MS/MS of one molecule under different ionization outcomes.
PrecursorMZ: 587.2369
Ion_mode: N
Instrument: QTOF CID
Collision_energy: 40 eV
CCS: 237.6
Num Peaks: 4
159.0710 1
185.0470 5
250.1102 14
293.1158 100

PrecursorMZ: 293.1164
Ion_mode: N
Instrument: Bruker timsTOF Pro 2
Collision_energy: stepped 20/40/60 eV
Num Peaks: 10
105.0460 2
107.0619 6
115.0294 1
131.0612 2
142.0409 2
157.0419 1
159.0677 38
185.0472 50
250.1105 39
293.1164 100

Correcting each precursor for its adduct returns 294.1221 from 587.2369 as [2M-H]-; 294.1237 from 293.1164 as [M-H]-.
1. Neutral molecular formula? C15H14N6O
2. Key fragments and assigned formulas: from the [M-H]- precursor, 185.0472 C9H5N4O-; 159.0677 C8H7N4-; 107.0619 C6H7N2-
3. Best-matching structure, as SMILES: O=C(Nc1cccc(-c2nnc[nH]2)c1)c1n[nH]c2c1CCC2
